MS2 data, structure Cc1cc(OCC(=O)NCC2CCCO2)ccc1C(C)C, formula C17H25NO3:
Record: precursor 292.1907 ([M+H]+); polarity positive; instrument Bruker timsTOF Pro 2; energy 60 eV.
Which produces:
# over 30%
77.040 [C6H5+], 91.055 [C7H7+], 105.071 [C8H9+]
# 5 to 30%
79.056 [C6H7+], 93.071 [C7H9+], 103.055 [C8H7+], 115.055 [C9H7+], 117.071 [C9H9+], 121.066 [C8H9O+], 135.082 [C9H11O+]
# up to 5%
118.078 [C9H10+]
Collision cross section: 179.9
